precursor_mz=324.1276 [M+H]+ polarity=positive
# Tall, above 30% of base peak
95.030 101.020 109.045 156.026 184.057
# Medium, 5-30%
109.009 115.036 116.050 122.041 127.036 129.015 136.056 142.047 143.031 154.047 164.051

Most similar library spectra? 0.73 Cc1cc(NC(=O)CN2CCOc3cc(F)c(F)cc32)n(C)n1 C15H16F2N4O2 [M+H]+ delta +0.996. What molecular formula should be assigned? C14H15F2N5O2. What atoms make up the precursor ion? C14H16F2N5O2+. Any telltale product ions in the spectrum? 109.045 = fluorobenzyl. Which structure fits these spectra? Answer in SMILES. CC(C)c1nnnn1CC(=O)N1CCOc2c(F)ccc(F)c21. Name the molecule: 1-(5,8-difluoro-3,4-dihydro-2H-1,4-benzoxazin-4-yl)-2-[5-(propan-2-yl)-1H-1,2,3,4-tetrazol-1-yl]ethan-1-one. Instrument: Bruker timsTOF Pro 2. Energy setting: 60 eV. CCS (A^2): 172.5.
